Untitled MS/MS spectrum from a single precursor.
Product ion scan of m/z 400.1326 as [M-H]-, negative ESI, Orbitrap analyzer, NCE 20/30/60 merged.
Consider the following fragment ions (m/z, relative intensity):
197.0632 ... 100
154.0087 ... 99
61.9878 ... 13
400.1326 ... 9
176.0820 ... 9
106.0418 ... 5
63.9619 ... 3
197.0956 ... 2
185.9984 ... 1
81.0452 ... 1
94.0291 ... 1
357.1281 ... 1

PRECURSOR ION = C20H22N3O4S-
FORMULA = C20H23N3O4S
RDBE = 11
GROUPS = amide, benzene ring, furan, pyrazole
SMILES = CC(C)S(=O)(=O)c1ccc(CC(=O)NCc2ccc(-c3ccnn3C)o2)cc1
